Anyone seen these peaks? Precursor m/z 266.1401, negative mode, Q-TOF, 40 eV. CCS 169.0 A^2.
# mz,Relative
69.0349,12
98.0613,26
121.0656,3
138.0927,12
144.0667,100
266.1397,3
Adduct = [M-H]-
Candidate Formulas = C14H21NO4 (+1.2 ppm), C11H22FNO5 (-3.1 ppm), C8H22N5O3P (+5.1 ppm); 11 CHNOPSFCl formulas within 10 ppm
Formula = C14H21NO4
Precursor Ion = C14H20NO4-
Groups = carboxylic acid, amide, alcohol, piperidine
Smiles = O=C(CC1=CCCCC1)N1CCC(O)(C(=O)O)CC1
